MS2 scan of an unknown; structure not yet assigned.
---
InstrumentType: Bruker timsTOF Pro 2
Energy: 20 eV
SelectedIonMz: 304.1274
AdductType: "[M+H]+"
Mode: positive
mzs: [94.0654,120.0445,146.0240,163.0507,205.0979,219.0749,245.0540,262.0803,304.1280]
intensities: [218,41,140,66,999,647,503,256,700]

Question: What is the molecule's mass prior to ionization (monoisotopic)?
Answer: 303.1195
Question: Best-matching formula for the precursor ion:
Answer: C13H17F3N3O2+
Question: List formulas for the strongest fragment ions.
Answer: 262.0803 C10H11F3N3O2+; 245.0540 C10H8F3N2O2+; 219.0749 C9H10F3N2O+; 205.0979 C11H13N2O2+; 163.0507 C8H7N2O2+; 146.0240 C8H4NO2+; 120.0445 C7H6NO+; 94.0654 C6H8N+
Question: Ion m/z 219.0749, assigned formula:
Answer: C9H10F3N2O+
Question: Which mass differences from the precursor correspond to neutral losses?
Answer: C3H6 (propene) to 262.0803
Question: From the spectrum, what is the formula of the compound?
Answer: C13H16F3N3O2
Question: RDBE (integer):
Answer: 6
Question: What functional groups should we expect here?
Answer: amide; urea; benzene ring; trifluoromethyl
Question: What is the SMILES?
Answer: CC(C)NC(=O)Nc1cccc(C(=O)NCC(F)(F)F)c1
